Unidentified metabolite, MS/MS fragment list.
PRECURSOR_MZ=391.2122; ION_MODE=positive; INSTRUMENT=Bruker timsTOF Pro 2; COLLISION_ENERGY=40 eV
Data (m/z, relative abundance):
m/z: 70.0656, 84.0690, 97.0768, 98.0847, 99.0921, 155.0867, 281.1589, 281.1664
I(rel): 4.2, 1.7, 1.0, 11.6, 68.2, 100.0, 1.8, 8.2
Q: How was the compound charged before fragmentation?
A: [M+H]+
Q: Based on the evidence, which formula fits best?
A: C23H26N4O2
Q: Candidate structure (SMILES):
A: CC(C(=O)N1CCN(C)C(c2nc(C3CC3)no2)C1)c1ccc2ccccc2c1
